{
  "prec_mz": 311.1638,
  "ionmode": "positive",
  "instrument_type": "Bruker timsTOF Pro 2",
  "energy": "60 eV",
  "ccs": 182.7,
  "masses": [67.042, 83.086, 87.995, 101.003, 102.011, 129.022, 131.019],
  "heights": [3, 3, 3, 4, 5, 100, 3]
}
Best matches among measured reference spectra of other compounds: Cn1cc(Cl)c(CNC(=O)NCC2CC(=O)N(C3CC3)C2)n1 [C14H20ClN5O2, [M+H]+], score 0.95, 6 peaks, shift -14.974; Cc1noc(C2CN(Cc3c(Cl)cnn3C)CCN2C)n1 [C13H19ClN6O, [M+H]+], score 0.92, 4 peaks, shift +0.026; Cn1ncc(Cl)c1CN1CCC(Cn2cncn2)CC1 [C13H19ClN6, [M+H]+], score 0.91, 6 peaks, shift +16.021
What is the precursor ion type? [M+H]+
What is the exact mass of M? 310.1560
Chemical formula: C15H23ClN4O
Label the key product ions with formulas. 129.022 C5H6ClN2+, 83.086 C6H11+
Annotation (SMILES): Cn1cc(Cl)c(CNC(=O)C2CN(C3CCCCC3)C2)n1
